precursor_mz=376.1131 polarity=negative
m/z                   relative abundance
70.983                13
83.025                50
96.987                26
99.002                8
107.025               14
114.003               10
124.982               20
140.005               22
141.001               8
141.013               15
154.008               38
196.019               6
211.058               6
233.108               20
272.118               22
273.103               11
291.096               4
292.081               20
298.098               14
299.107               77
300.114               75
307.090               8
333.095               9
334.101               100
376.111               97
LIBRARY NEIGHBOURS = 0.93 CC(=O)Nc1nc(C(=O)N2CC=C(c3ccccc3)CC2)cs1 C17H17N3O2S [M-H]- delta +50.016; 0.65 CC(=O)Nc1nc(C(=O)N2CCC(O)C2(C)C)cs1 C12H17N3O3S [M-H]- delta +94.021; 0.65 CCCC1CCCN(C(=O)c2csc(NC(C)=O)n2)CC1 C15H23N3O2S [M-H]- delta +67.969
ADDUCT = [M-H]-
NEUTRAL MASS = 377.1198
FORMULA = C21H19N3O2S
FRAGMENTS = 334.101 C19H16N3OS-; 154.008 C5H4N3OS-; 96.987 C3HN2S-
NEUTRAL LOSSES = C2H2O (ketene) to 334.101
SMILES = CC(=O)Nc1nc(C(=O)N2CC=C(c3cccc4ccccc34)CC2)cs1
INSTRUMENT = Bruker timsTOF Pro 2
COLLISION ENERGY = 40 eV
CCS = 199.0
